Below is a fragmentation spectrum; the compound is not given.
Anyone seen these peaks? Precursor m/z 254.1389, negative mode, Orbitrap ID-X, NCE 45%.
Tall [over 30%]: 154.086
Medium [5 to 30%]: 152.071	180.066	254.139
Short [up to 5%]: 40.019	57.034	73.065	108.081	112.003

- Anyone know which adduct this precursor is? [M-H]-
- Formula: C13H21NO4
- What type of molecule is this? Organic acids and derivatives > Carboxylic acids and derivatives
- What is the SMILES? CC(C)(C)OC(=O)N1C(C(=O)O)CC2CCCC21
